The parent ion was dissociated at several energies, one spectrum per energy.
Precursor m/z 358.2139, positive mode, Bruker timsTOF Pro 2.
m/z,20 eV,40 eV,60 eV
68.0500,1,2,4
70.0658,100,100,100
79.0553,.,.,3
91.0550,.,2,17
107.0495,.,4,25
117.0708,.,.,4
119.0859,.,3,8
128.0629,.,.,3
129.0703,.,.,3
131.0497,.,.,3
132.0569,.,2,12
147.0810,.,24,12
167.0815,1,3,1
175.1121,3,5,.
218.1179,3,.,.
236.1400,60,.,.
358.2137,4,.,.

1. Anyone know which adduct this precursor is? [M+H]+
2. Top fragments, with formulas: 236.1400 C12H18N3O2+, 147.0810 C10H11O+, 132.0569 C7H6N3+, 107.0495 C7H7O+, 91.0550 C7H7+, 70.0658 C4H8N+
3. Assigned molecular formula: C20H27N3O3
4. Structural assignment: CCOc1ccc(C2CCCN2C(=O)NCc2cc(C(C)C)no2)cc1
